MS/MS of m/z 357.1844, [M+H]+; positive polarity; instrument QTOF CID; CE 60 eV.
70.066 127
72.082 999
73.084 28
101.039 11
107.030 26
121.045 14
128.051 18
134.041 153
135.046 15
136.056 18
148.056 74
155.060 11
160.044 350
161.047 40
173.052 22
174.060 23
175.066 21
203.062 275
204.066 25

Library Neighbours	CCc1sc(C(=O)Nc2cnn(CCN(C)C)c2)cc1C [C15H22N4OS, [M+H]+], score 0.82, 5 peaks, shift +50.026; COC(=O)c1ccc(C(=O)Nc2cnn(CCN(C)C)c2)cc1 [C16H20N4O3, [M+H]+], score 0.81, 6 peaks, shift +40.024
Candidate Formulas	C25H24O2 (-1.4 ppm), C17H26ClFN4O (-2.2 ppm), C20H24F4O (+2.2 ppm), C18H21FN6O (+2.9 ppm), C23H23F3 (+5.4 ppm); 56 CHNOPSFCl formulas within 10 ppm
Formula	C18H21FN6O
Fragments	203.062 C11H8FN2O+, 160.044 C9H5FN2+, 72.082 C4H10N+
Smiles	Cc1cc(C(=O)Nc2cnn(CCN(C)C)c2)nn1-c1ccc(F)cc1
